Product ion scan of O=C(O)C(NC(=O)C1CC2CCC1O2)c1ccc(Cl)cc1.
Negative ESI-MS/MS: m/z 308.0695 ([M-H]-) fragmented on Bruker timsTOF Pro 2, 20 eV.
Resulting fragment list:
strong (>30%): 264.0803 [C14H15ClNO2-]
medium (5-30%): 95.0502 [C6H7O-] 246.0655
weak (<5%): 220.0522 [C12H11ClNO-] 244.0555 [C14H11ClNO-]
CCS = 270.3
